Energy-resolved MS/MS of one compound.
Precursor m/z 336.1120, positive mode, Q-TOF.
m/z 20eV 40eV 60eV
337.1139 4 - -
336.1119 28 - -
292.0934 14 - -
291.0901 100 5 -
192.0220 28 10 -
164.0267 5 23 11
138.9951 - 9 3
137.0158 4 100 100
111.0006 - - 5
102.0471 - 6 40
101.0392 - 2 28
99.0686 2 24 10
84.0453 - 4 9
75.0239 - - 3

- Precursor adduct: [M+H]+
- Key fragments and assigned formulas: 291.0901 C15H16ClN2O2+; 192.0220 C10H7ClNO+; 164.0267 C9H7ClN+; 99.0686 C5H9NO+
- Formula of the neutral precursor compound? C16H18ClN3O3
- Putative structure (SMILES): CC1OCCN(Cc2coc(-c3cccc(Cl)c3)n2)C1C(N)=O
